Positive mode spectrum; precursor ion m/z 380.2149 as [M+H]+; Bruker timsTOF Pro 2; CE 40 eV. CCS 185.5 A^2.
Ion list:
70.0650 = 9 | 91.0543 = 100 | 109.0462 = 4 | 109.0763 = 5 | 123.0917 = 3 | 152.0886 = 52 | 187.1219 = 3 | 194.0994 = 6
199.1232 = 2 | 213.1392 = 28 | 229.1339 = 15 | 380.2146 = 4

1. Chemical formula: C20H27F2N3O2
2. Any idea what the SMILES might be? Cc1nn(Cc2ccccc2)c(C)c1C1COCCN1CCOCC(F)F
3. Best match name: 3-(1-benzyl-3,5-dimethyl-1H-pyrazol-4-yl)-4-[2-(2,2-difluoroethoxy)ethyl]morpholine
